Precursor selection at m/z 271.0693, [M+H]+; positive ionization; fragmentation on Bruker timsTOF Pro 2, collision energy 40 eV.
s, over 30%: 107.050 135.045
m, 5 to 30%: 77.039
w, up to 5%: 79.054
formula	C12H9F3N2O2
smiles	O=C(O)c1ccc(Cn2ccc(C(F)(F)F)n2)cc1
